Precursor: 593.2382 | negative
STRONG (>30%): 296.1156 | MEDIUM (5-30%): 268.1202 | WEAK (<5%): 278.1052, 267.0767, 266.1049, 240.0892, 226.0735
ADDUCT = [2M-H]-
FORMULA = C15H15N5O2
NAME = 6-{[1-(hydroxymethyl)cyclopropyl]amino}-1-phenyl-1H,4H,5H-pyrazolo[3,4-d]pyrimidin-4-one
SMILES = O=c1[nH]c(NC2(CO)CC2)nc2c1cnn2-c1ccccc1
INSTRUMENT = Bruker timsTOF Pro 2
COLLISION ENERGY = 40 eV
CCS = 247.9
